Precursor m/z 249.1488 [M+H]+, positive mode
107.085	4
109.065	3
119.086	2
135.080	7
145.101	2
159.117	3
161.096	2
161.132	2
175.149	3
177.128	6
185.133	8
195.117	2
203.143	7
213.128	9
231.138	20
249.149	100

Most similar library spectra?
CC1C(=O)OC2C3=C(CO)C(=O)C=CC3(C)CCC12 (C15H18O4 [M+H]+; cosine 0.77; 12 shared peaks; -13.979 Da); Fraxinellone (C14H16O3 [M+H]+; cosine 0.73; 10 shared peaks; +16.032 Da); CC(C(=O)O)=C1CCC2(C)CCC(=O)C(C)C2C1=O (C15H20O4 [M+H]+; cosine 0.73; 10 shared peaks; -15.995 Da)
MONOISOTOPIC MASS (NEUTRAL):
248.1412
What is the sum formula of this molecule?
C15H20O3
Precursor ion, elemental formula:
C15H21O3+
Fragment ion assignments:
231.138 C15H19O2+, 213.128 C15H17O+, 185.133 C14H17+
Which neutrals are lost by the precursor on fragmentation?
H2O (water) to 231.138; H4O2 (two waters) to 213.128
SMILES:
C=C(C(=O)O)C1CCC(C)C2CC(=O)C(C)=C2C1
State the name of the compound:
Rupestonic acid
Instrument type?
Orbitrap ID-X
CE:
20% (normalized)
